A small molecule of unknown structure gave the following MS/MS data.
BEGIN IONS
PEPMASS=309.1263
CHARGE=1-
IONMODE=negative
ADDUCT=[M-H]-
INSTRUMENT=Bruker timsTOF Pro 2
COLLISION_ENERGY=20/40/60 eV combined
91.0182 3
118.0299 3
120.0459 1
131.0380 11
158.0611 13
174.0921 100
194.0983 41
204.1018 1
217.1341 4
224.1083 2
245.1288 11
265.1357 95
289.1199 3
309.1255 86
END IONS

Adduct [M-H]- -> M = 309.1263 + 1.0073 = 310.1336 Da
Formula: C15H19FN2O4, +2.2 ppm, RDBE 7 (one of 37 candidates at 10 ppm).
Formulas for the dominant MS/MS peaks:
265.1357 C14H18FN2O2-, loss of carbon dioxide (CO2)
194.0983 C11H13FNO-, loss of C4H5NO3
174.0921 C11H12NO-, loss of C4H6FNO3
158.0611 C10H8NO-, loss of C5H10FNO3
131.0380 C8H5NO-, loss of C7H13FNO3
Fragment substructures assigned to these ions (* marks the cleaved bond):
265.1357 *C(C)NC(=O)c1ccc(NC(=O)CC(C)C)c(F)c1
194.0983 *c1ccc(NC(=O)CC(C)C)c(F)c1
174.0921 *c1ccc(NC(=O)CC(C)C)c(*)c1
It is (2S)-2-{[3-fluoro-4-(3-methylbutanamido)phenyl]formamido}propanoic acid, C15H19FN2O4; SMILES string CC(C)CC(=O)Nc1ccc(C(=O)NC(C)C(=O)O)cc1F.
